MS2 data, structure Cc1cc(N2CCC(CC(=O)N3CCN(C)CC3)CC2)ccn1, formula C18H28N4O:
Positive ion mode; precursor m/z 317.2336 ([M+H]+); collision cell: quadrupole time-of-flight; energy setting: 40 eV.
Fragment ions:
99.093 (4, C5H11N2+), 101.108 (17, C5H13N2+), 173.108 (41, C11H13N2+), 209.166 (11, C12H21N2O+), 217.135 (31, C13H17N2O+), 317.234 (100, C18H29N4O+)
Ion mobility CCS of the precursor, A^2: 187.2
